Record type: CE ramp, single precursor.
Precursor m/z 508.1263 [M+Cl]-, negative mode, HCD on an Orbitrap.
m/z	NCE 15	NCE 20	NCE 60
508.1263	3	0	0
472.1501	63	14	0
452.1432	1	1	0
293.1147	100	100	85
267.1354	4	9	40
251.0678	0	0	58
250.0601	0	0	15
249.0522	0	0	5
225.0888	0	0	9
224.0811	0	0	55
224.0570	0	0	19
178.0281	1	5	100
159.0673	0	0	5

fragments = 472.1501 C22H18F4N7O-, 267.1354 C14H15N6-
formula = C22H19F4N7O
name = AD80
smiles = CC(C)n1nc(-c2ccc(NC(=O)Nc3cc(C(F)(F)F)ccc3F)cc2)c2c(N)ncnc21
